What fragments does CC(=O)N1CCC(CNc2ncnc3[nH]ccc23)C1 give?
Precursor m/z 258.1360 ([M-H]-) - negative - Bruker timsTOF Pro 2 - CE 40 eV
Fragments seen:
132.0438 <1.000> 131.0363 <0.206> 216.1249 <0.155> 91.0298 <0.093> 105.0326 <0.093> 133.0530 <0.059> 116.0264 <0.052> 145.0510 <0.042> 118.0405 <0.023> 258.1369 <0.022> 106.0413 <0.021>
CCS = 165.7
